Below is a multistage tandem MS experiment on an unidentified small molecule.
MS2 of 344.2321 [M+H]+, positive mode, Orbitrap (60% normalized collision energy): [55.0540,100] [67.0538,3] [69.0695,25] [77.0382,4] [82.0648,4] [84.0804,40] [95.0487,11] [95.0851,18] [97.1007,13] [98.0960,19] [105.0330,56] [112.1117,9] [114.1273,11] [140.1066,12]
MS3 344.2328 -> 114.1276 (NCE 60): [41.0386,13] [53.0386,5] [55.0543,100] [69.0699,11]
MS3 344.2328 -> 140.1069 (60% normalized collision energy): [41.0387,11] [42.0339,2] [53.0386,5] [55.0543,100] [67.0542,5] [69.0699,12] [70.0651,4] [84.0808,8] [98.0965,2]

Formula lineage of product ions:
C20H30N3O2+ -(C13H14N2O2)-> C7H16N+
C20H30N3O2+ -(C12H16N2O)-> C8H14NO+
Which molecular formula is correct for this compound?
C20H29N3O2
Compound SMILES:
CC(C)C1CCCN1C(=O)NC1CCN(C(=O)c2ccccc2)CC1
